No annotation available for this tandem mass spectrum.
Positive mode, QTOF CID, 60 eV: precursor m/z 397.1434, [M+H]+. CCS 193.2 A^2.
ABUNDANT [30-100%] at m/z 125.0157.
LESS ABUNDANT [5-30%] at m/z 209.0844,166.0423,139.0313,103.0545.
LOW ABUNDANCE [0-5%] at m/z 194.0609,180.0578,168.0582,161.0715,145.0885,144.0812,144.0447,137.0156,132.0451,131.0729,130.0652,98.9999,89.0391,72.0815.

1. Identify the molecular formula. C21H21ClN4O2
2. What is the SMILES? Cn1c(CN2CCN(Cc3ccc(Cl)cc3)C(=O)C2)nc2ccccc2c1=O
